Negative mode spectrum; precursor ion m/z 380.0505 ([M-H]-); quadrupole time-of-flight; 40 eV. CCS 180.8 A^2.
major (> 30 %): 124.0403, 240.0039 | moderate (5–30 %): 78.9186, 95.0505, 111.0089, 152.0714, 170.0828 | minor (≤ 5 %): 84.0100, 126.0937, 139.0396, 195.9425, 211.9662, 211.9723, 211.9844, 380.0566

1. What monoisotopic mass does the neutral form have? 381.0576
2. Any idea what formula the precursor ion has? C17H19BrNO4-
3. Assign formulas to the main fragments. 240.0039 C10H11BrNO-, 124.0403 C6H6NO2-, 111.0089 C5H3O3-
4. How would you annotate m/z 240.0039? C10H11BrNO-
5. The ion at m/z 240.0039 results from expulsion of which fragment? C7H8O3
6. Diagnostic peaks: 78.9186 = bromide
7. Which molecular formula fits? C17H20BrNO4
8. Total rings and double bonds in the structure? 8
9. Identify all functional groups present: carboxylic acid; amide; benzene ring; aryl bromide
10. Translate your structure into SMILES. CN(C(=O)CC1(C(=O)O)CCC1)C1CCOc2ccc(Br)cc21
